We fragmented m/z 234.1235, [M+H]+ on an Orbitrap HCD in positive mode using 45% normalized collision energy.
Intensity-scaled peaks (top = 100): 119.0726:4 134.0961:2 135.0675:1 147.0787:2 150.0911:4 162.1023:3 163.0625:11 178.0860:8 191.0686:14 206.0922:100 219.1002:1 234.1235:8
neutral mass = 233.1164
formula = C12H15N3O2
groups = carboxylic acid, pyridine, pyrazole
smiles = n1c(C)c2c(C(=O)O)cc(CC)nc2n1CC
